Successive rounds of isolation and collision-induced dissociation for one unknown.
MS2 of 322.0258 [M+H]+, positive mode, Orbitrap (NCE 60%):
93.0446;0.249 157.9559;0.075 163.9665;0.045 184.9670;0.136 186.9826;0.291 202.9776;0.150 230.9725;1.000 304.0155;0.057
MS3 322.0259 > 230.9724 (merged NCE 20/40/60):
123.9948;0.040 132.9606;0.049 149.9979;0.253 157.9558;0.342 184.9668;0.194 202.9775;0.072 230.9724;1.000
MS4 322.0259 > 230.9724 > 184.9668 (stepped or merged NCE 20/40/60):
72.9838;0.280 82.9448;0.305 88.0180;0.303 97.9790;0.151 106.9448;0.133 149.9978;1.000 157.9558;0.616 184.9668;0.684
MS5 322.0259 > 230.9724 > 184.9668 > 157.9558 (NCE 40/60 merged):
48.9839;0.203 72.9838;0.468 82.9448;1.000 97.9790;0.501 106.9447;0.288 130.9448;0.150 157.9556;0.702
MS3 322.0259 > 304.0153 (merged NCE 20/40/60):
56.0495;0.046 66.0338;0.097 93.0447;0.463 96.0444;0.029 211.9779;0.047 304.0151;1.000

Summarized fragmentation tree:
C13H10Cl2N5O+ -(H2O)-> C13H8Cl2N5+
Formula: C13H9Cl2N5O
Smiles: O=C(NNc1ccccn1)c1cn2cc(Cl)cc(Cl)c2n1
Name: 6,8-dichloro-N'-(2-pyridinyl)imidazo[1,2-a]pyridine-2-carbohydrazide
